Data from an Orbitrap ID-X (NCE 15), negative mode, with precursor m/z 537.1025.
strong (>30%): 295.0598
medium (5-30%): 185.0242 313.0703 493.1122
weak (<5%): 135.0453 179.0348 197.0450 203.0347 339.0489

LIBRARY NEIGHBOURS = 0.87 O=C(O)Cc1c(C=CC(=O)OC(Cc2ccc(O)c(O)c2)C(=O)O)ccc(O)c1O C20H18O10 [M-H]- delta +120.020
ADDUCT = [M-H]-
FORMULA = C27H22O12
FRAGMENTS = 493.1122 C26H21O10-; 313.0703 C17H13O6-; 295.0598 C17H11O5-
RDBE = 17
CLASS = 2-arylbenzofuran flavonoids
NP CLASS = Shikimates and Phenylpropanoids / Lignans / Neolignans
SMILES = O=C(C=Cc1ccc(O)c2c1C(C(=O)O)C(c1ccc(O)c(O)c1)O2)OC(Cc1ccc(O)c(O)c1)C(=O)O
NAME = Lithospermic acid
REPORTED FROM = Salvia miltiorrhiza, Lithospermum erythrorhizon and others
